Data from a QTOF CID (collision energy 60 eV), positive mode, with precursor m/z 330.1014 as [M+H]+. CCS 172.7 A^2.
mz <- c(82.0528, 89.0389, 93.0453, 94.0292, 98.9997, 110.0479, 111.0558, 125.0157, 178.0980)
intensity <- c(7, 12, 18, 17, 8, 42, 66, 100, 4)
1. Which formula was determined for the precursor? C17H17ClN3O2+
2. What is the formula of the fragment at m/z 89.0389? C7H5+
3. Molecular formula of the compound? C17H16ClN3O2
4. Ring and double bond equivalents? 11
5. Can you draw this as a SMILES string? N#CCCCOc1cccnc1NC(=O)Cc1ccccc1Cl
